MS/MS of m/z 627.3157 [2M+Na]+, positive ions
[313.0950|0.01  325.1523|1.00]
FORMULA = C17H22N2O3
FRAGMENTS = 325.1523 C17H22N2NaO3+
INSTRUMENT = Bruker timsTOF Pro 2
COLLISION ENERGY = 40 eV
CCS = 242.7
